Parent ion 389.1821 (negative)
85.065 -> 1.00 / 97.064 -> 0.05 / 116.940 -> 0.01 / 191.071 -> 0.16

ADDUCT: [M+HCOO]-
FORMULA: C18H24N4O3
PRECURSOR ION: C19H25N4O5-
FRAGMENTS: 97.064 C6H9O-; 85.065 C5H9O-
GROUPS: alcohol; urea; benzene ring
SMILES: CC(CNC(=O)NCCC1(O)CCC1)c1nc(-c2ccccc2)no1
INSTRUMENT: Bruker timsTOF Pro 2
COLLISION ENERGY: 40 eV
CCS: 201.7
